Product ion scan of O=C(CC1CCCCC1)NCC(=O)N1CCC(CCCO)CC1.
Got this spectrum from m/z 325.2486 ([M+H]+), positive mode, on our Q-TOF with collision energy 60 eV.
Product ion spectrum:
# high (>30%)
144.139 [C8H18NO+]
# mid (5-30%)
97.102 [C7H13+] 126.128 [C8H16N+] 84.082 [C5H10N+]
# low (<5%)
81.071 [C6H9+] 125.096 [C8H13O+]
CCS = 190.9
